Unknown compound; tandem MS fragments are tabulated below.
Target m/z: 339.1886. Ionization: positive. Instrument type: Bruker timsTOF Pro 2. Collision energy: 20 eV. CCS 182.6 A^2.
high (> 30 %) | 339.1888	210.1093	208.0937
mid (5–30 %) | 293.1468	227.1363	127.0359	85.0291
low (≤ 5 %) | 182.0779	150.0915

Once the [M+H]+ adduct is accounted for, M = 339.1886 - 1.0073 = 338.1813 Da.
Mass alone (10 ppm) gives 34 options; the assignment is C18H24F2N2O2, error +2.2 ppm, RDBE 7.
Diagnostic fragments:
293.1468 C16H19F2N2O+, loss of ethanol (C2H6O)
227.1363 C12H17F2N2+, loss of C6H8O2
210.1093 C12H14F2N+, loss of C6H11NO2
208.0937 C12H12F2N+, loss of C6H13NO2
127.0359 C7H5F2+, loss of C11H20N2O2
85.0291 C4H5O2+, loss of C14H20F2N2
Pieces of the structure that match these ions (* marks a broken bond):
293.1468 *C1CC1C(=O)NC1CCN(Cc2ccc(F)c(F)c2)CC1
227.1363 *NC1CCN(Cc2ccc(F)c(F)c2)CC1
210.1093 *C1CCN(Cc2ccc(F)c(F)c2)CC1
208.0937 *C1CCN(Cc2ccc(F)c(F)c2)CC1
Our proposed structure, N1(Cc2ccc(F)c(F)c2)CCC(NC(=O)C2CC2OCC)CC1, matches the formula C18H24F2N2O2.
